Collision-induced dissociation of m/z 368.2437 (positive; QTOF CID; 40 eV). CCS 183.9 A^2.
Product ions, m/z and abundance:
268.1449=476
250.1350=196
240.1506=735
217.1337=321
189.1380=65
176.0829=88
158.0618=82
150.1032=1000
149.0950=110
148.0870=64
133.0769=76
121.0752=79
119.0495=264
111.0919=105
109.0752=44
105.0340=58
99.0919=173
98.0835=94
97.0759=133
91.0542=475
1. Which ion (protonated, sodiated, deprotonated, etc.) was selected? [M+H]+
2. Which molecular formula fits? C21H29N5O
3. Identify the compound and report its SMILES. CN1CCN(Cc2ccc(C(=O)N3CCCC(c4ccn[nH]4)C3)cc2)CC1
